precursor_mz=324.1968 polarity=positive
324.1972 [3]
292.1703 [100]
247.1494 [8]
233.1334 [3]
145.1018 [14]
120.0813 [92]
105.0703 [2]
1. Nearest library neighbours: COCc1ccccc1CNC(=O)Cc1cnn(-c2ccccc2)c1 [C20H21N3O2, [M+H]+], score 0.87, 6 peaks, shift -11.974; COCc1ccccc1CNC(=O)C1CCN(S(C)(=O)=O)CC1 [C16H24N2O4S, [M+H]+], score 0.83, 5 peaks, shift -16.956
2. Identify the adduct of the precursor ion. [M+H]+
3. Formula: C21H25NO2
4. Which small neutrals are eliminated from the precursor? CH4O (methanol) to 292.1703
5. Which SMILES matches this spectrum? COCc1ccccc1CNC(=O)Cc1ccc2c(c1)CCCC2
6. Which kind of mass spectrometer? Bruker timsTOF Pro 2
7. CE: 20 eV
8. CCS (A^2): 263.6
